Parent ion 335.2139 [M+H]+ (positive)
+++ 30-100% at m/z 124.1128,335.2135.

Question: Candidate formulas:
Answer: C17H32FO3P (-2.1 ppm), C19H27FN2O2 (+2.9 ppm), C14H27F5N2O (+6.8 ppm); 21 CHNOPSFCl formulas within 10 ppm
Question: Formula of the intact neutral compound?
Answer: C19H27FN2O2
Question: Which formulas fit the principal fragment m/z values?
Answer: 124.1128 C8H14N+
Question: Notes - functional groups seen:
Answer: tertiary amine, aniline nitrogen, benzene ring, piperidine, pyrrolidine, aryl fluoride
Question: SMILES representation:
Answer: Fc1ccc(OCC2CCCO2)c(NC2CCN3CCCC3C2)c1
Question: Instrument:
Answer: Bruker timsTOF Pro 2
Question: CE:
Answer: 20 eV
Question: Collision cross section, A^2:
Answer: 175.0
